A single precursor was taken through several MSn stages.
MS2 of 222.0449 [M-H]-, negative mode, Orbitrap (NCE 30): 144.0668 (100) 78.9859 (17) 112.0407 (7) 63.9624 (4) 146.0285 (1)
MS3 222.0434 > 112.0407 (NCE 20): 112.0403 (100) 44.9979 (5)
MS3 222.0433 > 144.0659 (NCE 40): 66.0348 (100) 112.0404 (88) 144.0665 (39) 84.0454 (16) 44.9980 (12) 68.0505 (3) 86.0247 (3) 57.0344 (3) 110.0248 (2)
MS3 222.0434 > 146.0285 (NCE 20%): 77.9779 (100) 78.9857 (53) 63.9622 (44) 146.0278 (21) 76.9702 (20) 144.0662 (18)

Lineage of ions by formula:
C7H12NO5S- -(C2H6O3S)-> C5H6NO2-
C7H12NO5S- -(CH2O2S)-> C6H10NO3-
C7H12NO5S- -(C2H4O3)-> C5H8NO2S-
1. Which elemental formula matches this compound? C7H13NO5S
2. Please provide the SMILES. COC1CC(C(=O)O)N(S(C)(=O)=O)C1
